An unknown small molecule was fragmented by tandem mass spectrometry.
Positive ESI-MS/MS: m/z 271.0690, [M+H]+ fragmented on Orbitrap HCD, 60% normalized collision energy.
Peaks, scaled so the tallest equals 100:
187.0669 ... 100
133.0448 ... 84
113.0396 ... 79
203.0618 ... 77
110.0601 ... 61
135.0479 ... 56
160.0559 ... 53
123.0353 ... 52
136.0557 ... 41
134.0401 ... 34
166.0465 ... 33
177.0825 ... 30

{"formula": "C12H9F3N2O2", "smiles": "Cc1nn(-c2cccc(F)c2)c(C(F)F)c1C(=O)O"}
